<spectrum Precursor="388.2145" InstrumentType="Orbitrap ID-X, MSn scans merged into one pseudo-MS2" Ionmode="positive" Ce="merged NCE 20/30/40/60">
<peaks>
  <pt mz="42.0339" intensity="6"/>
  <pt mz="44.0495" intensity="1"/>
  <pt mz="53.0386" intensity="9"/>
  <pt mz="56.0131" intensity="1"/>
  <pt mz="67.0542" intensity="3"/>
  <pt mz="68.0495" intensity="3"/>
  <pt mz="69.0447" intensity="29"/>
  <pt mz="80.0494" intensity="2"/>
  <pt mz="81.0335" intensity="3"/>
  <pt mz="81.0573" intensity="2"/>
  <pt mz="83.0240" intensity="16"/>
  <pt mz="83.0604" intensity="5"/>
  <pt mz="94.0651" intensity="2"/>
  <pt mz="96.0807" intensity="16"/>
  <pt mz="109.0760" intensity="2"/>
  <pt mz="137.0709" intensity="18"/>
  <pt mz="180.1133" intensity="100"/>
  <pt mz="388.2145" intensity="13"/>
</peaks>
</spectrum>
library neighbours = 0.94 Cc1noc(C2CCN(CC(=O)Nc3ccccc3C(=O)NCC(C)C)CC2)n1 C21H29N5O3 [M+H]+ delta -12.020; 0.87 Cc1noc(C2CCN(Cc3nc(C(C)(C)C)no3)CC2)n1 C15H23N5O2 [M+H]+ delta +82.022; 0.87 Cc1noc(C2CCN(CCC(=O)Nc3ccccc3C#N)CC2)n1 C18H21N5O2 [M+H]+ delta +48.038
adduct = [M+H]+
candidate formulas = C14H34ClN5O3S (+0.3 ppm), C20H26FN5O2 (+0.4 ppm), C11H29N7O8 (-1.4 ppm), C14H32Cl2FN7 (-2.1 ppm), C15H35ClN3O4P (+4.8 ppm); 29 CHNOPSFCl formulas within 5 ppm
formula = C20H26FN5O2
fragments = 180.1133 C9H14N3O+, 137.0709 C7H9N2O+, 96.0807 C6H10N+, 83.0240 C3H3N2O+, 69.0447 C3H5N2+
groups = amide, tertiary amine, aniline nitrogen, benzene ring, piperidine, piperazine, aryl fluoride
smiles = Cc1noc(C2CCN(CC(=O)N3CCN(c4ccccc4F)CC3)CC2)n1
